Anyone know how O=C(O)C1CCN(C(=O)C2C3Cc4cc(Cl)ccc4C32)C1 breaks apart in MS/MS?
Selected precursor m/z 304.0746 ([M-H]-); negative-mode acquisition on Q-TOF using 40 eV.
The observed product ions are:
114.056 (39, C5H8NO2-), 127.054 (66, C10H7-), 149.017 (4, C9H6Cl-), 161.014 (10, C10H6Cl-), 163.031 (37, C10H8Cl-), 189.009 (14, C11H6ClO-), 206.037 (100, C11H9ClNO-), 260.084 (79, C15H15ClNO-)
CCS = 173.8
